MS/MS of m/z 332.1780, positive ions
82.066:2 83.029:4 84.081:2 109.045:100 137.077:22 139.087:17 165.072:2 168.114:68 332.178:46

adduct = [M+H]+
formula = C18H22FN3O2
fragments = 137.077 C9H10F+, 109.045 C7H6F+
diagnostic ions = 109.045 = fluorobenzyl, 84.081 = tetrahydropyridinium (piperidine type)
smiles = Cc1noc(C2CCCN(C(=O)C(C)Cc3cccc(F)c3)C2)n1
instrument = Bruker timsTOF Pro 2
collision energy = stepped 20/40/60 eV
ccs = 170.7
